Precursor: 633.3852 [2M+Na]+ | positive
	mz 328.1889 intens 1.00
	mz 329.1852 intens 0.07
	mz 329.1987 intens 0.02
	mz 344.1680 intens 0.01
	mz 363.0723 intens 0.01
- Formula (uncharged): C18H27NO3
- Which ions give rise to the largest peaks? 328.1889 C18H27NNaO3+
- Double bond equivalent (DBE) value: 6
- MS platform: Bruker timsTOF Pro 2
- Collision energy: 40 eV
- CCS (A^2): 243.9
